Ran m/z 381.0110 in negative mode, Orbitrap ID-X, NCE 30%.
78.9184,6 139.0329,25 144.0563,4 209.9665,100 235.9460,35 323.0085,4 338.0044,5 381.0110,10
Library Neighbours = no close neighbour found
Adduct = [M-H]-
Formula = C16H11BrN6O
Fragments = 235.9460 C8H3BrN3O-, 209.9665 C7H5BrN3-, 144.0563 C8H6N3-, 78.9184 Br-
Smiles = O=C(Nc1n[nH]c2cc(Br)ccc12)c1cc(-c2cccnc2)n[nH]1
